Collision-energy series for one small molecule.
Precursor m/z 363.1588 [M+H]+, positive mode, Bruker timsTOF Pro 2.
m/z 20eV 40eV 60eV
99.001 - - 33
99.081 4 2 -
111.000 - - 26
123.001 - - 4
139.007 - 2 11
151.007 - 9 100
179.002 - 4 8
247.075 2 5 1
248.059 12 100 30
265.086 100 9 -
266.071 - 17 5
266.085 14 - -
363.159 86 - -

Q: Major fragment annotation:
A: 265.086 C12H14ClN4O+, 248.059 C12H11ClN3O+, 111.000 C6H4Cl+
Q: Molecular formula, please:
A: C18H23ClN4O2
Q: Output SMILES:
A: CCC1(NC(=O)c2nc(C(C)C)n(-c3ccccc3Cl)n2)CCOC1
